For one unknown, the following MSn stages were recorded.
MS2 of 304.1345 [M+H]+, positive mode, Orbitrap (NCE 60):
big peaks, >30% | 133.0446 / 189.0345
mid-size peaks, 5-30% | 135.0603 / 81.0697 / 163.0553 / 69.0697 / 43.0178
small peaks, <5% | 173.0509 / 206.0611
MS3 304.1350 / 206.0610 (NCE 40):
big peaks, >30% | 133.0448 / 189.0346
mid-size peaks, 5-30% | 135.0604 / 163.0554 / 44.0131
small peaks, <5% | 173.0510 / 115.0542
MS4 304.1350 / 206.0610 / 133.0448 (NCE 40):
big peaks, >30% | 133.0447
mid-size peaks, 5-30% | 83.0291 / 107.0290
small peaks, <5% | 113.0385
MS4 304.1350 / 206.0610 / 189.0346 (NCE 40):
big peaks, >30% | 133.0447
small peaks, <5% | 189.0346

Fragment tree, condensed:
C17H19FNO3+, minus C6H10O gives C11H9FNO2+, minus C2H3NO2 gives C9H6F+
C17H19FNO3+, minus C6H10O gives C11H9FNO2+, minus H3N gives C11H6FO2+
Q: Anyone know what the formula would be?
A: C17H18FNO3
Q: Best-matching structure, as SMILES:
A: N(C(=O)c1ccc(-c2ccc(F)cc2)o1)C1(C)CCOCC1
